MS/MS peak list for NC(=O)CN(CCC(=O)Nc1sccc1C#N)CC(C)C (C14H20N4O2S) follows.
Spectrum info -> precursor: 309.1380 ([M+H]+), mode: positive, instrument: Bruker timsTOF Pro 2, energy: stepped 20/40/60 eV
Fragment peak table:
Strong: m/z 143.1186
Medium: m/z 86.0968 / 87.0555 / 153.0562 / 264.1173 / 309.1389
Weak: m/z 84.0447 / 137.0245 / 149.0168 / 152.0533 / 154.0503
Ion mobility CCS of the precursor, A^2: 170.1
